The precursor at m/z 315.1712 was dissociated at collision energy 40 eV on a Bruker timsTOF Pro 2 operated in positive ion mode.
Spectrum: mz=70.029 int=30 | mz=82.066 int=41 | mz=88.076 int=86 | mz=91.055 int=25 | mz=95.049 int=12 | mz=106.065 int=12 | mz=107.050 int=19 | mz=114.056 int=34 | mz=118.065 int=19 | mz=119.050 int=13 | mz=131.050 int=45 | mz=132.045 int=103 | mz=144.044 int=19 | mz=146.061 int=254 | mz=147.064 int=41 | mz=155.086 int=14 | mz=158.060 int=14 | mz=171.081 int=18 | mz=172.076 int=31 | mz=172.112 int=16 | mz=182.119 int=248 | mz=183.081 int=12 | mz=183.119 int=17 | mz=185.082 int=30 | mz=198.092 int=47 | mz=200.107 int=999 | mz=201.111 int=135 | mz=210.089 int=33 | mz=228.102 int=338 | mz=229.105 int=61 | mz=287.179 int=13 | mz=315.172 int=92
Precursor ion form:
[M+H-H2O]+
What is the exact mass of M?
332.1736
Molecular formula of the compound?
C18H24N2O4
Hydrogen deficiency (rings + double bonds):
8
Please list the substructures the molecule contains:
amide, phenol, benzene ring, piperidine, morpholine
Identify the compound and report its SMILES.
C1CN(C(=O)C2CCN(C(=O)Cc3ccccc3O)CC2)CCO1
